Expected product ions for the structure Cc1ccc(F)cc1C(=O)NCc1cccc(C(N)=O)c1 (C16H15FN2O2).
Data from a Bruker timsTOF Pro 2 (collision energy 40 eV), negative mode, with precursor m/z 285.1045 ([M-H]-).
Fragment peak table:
peak_mz | Relative intensity
89.0398 | 24
109.0463 | 100
120.0453 | 13
132.0487 | 4
147.0541 | 4
148.0614 | 2
152.0507 | 9
157.0401 | 13
158.0390 | 2
175.0509 | 5
175.0550 | 6
